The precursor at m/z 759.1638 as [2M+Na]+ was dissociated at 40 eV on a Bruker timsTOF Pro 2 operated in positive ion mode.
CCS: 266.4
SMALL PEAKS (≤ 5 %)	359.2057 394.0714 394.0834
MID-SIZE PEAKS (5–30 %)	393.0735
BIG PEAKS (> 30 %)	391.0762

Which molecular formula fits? C16H20N2O4S2.
